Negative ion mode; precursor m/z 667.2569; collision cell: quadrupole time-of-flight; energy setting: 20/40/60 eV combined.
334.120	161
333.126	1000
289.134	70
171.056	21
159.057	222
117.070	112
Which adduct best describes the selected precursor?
[2M-H]-
Neutral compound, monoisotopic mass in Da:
334.1317
Neutral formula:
C20H18N2O3
Key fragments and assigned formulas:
333.126 C20H17N2O3-, 159.057 C9H7N2O-, 117.070 C9H9-
Which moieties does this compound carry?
carboxylic acid, amide, nitrile, benzene ring, pyrrolidine
Structure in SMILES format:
N#CCc1cccc(C(=O)N2CC(C(=O)O)C(c3ccccc3)C2)c1
